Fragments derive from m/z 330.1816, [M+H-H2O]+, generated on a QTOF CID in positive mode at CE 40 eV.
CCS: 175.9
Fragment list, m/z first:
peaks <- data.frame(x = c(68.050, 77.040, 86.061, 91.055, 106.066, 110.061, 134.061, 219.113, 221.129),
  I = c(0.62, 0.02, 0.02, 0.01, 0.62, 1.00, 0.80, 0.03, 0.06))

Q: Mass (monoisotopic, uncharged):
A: 347.1845
Q: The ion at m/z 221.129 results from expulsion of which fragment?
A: C6H7NO
Q: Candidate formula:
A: C18H25N3O4
Q: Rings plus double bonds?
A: 8
Q: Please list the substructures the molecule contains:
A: amide, tertiary amine, pyridine, piperidine
Q: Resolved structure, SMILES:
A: NC(=O)c1cc(OC2CCN(CC3CCC4(COC4)O3)CC2)ccn1
Q: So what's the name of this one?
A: 4-{[1-({2,5-dioxaspiro[3.4]octan-6-yl}methyl)piperidin-4-yl]oxy}pyridine-2-carboxamide
